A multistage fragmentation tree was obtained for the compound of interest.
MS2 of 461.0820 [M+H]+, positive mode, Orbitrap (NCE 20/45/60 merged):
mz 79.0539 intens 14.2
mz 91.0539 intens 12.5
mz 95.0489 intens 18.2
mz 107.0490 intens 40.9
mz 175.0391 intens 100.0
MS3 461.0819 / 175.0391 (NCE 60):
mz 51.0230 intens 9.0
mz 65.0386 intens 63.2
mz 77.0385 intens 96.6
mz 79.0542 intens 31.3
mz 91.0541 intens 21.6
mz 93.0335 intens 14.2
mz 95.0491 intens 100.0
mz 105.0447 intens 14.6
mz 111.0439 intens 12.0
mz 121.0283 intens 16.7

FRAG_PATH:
C21H15F6O5+, minus C11H8F6O2 gives C10H7O3+
{"formula": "C21H14F6O5", "smiles": "CC(OC(=O)c1ccc(Cc2c(O)c3ccccc3oc2=O)cc1)(C(F)(F)F)C(F)(F)F", "name": "Tecarfarin"}
